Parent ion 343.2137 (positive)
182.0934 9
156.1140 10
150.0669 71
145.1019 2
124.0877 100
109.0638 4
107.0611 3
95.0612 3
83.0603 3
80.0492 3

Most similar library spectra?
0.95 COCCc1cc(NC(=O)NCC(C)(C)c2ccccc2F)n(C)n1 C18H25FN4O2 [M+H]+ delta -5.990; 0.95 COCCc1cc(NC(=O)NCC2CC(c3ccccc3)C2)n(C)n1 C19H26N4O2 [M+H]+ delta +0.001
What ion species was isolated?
[M+H]+
Candidate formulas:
C16H27FN4O3 (-0.9 ppm), C10H28FN8O2P (+2.2 ppm), C19H26N4O2 (+2.5 ppm), C12H23FN10O (+7.0 ppm); 33 CHNOPSFCl formulas within 10 ppm
Proposed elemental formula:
C19H26N4O2
MS2 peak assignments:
182.0934 C8H12N3O2+, 156.1140 C7H14N3O+, 150.0669 C7H8N3O+, 124.0877 C6H10N3+, 107.0611 C6H7N2+, 95.0612 C5H7N2+, 83.0603 C4H7N2+
Deduced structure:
COCCc1cc(NC(=O)NCC2(C)Cc3ccccc3C2)n(C)n1
MS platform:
Bruker timsTOF Pro 2
CE:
40 eV
CCS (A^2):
185.9
